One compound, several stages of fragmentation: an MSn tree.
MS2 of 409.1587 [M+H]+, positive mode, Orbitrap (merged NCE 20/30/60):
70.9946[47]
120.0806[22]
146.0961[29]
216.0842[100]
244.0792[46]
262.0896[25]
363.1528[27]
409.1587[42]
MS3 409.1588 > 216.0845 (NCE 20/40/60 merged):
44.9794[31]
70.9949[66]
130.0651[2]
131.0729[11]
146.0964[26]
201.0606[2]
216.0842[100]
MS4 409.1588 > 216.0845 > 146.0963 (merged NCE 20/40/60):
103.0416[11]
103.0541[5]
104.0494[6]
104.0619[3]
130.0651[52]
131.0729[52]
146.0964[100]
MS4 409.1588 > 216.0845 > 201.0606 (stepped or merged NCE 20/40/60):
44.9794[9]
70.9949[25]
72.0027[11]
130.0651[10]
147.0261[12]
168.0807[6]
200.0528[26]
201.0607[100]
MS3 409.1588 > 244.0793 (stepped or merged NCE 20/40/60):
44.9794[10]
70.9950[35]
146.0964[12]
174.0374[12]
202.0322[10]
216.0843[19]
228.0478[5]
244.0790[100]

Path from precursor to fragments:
C23H25N2O3S+ -(C10H11NO3)-> C13H14NS+ -(C3H2S)-> C10H12N+
C23H25N2O3S+ -(C10H11NO3)-> C13H14NS+ -(CH3)-> C12H11NS+
C23H25N2O3S+ -(C9H11NO2)-> C14H14NOS+
{"formula": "C23H24N2O3S", "smiles": "c1ccccc1CC(NC(=O)Cc1csc(-c2ccc(C(C)C)cc2)n1)C(=O)O"}
